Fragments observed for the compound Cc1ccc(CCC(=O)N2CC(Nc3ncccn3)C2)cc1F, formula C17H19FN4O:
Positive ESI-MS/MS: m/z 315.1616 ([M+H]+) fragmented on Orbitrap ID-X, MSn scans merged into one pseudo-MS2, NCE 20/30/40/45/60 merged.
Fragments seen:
96.0555:35[C4H6N3+] 97.0396:48[C4H5N2O+] 107.0603:16[C6H7N2+] 108.0556:19[C5H6N3+] 120.0555:20[C6H6N3+] 134.0712:100[C7H8N3+] 151.0978:76[C7H11N4+] 315.1619:22[C17H20FN4O+]
